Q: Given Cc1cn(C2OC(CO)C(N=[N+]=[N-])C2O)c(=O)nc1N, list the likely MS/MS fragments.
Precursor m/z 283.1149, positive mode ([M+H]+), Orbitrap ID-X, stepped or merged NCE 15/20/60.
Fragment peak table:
low abundance: 83.0602 [C4H7N2+] / 108.0555 [C5H6N3+] | less abundant: 109.0395 [C5H5N2O+] | abundant: 126.0660 [C5H8N3O+]
